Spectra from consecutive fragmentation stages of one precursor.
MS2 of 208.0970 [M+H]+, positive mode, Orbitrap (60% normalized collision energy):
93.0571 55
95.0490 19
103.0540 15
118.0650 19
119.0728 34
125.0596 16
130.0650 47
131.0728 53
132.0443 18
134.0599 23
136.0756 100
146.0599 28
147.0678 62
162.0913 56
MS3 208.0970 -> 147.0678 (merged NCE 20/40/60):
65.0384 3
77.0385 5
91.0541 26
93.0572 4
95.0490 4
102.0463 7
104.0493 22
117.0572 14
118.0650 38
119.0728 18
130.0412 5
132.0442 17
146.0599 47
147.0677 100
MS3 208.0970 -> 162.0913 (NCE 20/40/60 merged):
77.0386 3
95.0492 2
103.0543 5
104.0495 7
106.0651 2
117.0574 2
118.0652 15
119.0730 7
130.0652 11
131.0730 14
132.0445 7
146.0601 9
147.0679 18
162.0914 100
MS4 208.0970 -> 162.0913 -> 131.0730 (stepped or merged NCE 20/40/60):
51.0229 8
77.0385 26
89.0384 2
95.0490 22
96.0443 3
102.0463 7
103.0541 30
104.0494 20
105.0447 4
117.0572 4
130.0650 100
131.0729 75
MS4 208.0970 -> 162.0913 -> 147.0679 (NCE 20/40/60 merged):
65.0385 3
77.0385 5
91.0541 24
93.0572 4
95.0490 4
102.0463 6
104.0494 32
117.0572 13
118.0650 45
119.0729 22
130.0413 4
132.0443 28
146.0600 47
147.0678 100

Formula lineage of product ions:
C11H14NO3+ -(C2H5O2)-> C9H9NO+
C11H14NO3+ -(CH2O2)-> C10H12NO+ -(CH3O)-> C9H9N+
C11H14NO3+ -(CH2O2)-> C10H12NO+ -(CH3)-> C9H9NO+
- Which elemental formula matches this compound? C11H13NO3
- Propose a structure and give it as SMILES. COc1ccc2c(c1)NC(C(=O)O)CC2
